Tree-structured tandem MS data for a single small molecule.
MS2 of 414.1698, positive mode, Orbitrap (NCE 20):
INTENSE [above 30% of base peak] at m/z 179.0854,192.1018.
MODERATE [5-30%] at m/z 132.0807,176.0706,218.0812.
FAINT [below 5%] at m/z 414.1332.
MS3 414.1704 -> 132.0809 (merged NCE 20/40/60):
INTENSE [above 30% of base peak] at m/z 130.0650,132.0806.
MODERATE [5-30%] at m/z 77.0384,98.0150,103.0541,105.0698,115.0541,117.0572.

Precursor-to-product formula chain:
C26H24NO4+ -(C17H14O4)-> C9H10N+
Question: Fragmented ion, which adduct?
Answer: [M+H]+
Question: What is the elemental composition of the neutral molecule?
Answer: C26H23NO4
Question: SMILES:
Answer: O=C(O)CC1Cc2ccccc2CN1C(=O)OCC1c2ccccc2-c2ccccc21
